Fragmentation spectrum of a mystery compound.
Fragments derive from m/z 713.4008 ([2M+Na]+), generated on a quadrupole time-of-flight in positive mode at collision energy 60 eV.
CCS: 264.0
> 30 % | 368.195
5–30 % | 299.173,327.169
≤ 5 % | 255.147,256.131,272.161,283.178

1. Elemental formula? C19H27N3O3
2. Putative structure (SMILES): n1oc(C)c(NC(=O)CCNC(=O)C23CC4CC(CC(C4)C2)C3)c1C
